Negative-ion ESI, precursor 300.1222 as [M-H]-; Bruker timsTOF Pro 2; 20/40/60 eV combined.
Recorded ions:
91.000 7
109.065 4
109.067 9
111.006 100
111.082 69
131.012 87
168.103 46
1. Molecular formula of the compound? C15H18F3NO2
2. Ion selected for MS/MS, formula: C15H17F3NO2-
3. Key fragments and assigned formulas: 168.103 C9H14NO2-; 131.012 C6H2F3-; 111.082 C7H11O-
4. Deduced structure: CC1(CNC(=O)c2c(F)cc(F)cc2F)CCCCC1O
